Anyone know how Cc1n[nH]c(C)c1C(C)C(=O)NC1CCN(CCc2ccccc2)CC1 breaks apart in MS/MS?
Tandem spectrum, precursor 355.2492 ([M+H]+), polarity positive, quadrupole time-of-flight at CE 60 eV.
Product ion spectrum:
```text
188.1444 : 0.07 "C13H18N+"
123.0923 : 0.93 "C7H11N2+"
105.0708 : 1.00 "C8H9+"
103.0550 : 0.13 "C8H7+"
82.0661 : 0.04 "C5H8N+"
79.0554 : 0.13 "C6H7+"
77.0401 : 0.11 "C6H5+"
```
